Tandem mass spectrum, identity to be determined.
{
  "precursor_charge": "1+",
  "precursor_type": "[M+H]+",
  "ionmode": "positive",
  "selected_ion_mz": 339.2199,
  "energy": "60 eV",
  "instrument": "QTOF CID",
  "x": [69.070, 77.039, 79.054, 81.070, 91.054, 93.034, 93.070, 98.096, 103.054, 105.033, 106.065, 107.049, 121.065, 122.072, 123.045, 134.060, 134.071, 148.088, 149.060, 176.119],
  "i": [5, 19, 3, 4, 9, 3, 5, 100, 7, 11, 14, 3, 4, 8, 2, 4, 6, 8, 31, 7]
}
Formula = C20H26N4O
Smiles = NC(=O)c1ccc(CN(Cc2ccccn2)C2CCCNCC2)cc1
